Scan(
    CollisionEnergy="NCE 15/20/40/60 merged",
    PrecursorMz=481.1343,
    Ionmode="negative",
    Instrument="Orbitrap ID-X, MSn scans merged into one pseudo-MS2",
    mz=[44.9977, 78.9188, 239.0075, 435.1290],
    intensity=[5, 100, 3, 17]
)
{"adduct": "[M+HCOO]-", "formula": "C21H29BrN2O3", "smiles": "CC(C)CN1CC(C(=O)NCC2(c3ccc(Br)cc3)CCOCC2)CC1=O"}
